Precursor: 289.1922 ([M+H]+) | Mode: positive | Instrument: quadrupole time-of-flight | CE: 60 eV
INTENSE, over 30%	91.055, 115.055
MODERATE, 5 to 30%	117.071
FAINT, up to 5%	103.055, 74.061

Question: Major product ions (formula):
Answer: 117.071 C9H9+; 115.055 C9H7+; 91.055 C7H7+
Question: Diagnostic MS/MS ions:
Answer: 91.055 = benzyl/tropylium
Question: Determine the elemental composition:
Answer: C17H24N2O2
Question: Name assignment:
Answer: 2-benzyl-N-(1-cyclopropylethyl)morpholine-4-carboxamide
Question: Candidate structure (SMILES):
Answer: C1C(Cc2ccccc2)OCCN1C(=O)NC(C)C1CC1
